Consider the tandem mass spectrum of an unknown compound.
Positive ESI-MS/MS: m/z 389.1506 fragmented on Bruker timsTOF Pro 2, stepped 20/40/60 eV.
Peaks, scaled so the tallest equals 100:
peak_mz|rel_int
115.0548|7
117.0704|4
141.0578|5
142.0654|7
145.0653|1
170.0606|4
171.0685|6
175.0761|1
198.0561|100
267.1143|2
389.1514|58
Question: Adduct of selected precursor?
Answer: [M+H]+
Question: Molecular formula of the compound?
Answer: C23H20N2O4
Question: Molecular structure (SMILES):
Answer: O=C(c1ccc(Oc2cccnc2)cc1)N1CCCC1c1ccc2c(c1)OCO2
